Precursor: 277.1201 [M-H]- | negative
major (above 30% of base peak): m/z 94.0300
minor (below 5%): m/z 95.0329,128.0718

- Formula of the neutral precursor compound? C14H18N2O4
- Precursor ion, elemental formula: C14H17N2O4-
- Major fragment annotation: 94.0300 C5H4NO-
- Detected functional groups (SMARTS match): carboxylic acid, amide, pyridine, piperidine
- Translate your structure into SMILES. O=C(O)C1CCCN(C(=O)CCn2ccccc2=O)C1
- Which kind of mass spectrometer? Bruker timsTOF Pro 2
- CE: 60 eV
- Collision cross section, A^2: 173.3
